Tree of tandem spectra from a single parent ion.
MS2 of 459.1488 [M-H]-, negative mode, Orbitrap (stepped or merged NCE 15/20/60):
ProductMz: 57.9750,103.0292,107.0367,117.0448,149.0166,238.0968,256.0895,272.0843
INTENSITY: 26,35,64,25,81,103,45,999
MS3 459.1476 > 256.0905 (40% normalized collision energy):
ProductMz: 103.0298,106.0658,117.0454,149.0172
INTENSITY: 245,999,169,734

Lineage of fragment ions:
C25H23N4O3S- -(C11H9NO3)-> C14H14N3S-
- Which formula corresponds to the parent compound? C25H24N4O3S
- Give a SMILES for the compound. COc1ccc(N2C(=O)C(CC(=O)Nc3cccc(C)c3)N(Cc3ccncc3)C2=S)cc1
